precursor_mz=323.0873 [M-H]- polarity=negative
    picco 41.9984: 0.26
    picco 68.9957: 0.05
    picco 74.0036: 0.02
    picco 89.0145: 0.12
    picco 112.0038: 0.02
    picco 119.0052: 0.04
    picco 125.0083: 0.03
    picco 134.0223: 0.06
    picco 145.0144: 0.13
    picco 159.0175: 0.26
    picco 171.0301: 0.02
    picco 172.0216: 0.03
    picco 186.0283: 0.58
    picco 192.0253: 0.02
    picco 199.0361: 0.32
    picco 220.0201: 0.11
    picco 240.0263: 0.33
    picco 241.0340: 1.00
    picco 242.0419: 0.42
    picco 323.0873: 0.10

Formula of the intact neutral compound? C13H11F3N6O
Peaks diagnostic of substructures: 41.9984 = cyanate
What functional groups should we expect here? amide, pyridine, imidazole, trifluoromethyl
Structure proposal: O=C(Cn1ccnc1)NCc1nnc2cc(C(F)(F)F)ccn12
Instrument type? Orbitrap ID-X, MSn scans merged into one pseudo-MS2
Energy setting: stepped or merged NCE 20/30/40/60
